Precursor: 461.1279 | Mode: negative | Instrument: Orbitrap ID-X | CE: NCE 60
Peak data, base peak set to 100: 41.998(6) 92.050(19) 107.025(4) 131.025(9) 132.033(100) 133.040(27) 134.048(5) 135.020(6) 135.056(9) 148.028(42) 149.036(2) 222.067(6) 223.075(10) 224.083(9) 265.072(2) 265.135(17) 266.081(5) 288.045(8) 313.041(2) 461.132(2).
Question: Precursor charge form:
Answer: [M-H]-
Question: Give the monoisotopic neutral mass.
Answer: 462.1362
Question: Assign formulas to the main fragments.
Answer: 265.135 C17H17N2O-; 135.056 C7H7N2O-; 133.040 C7H5N2O-; 132.033 C7H4N2O-; 92.050 C6H6N-
Question: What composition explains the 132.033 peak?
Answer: C7H4N2O-
Question: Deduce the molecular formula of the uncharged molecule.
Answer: C24H22N4O4S
Question: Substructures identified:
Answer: amide, aniline nitrogen, sulfonamide, benzene ring, imidazole
Question: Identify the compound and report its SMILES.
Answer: O=C(NCc1ccc2c(c1)CCC2)c1ccc(NS(=O)(=O)c2ccc3[nH]c(=O)[nH]c3c2)cc1
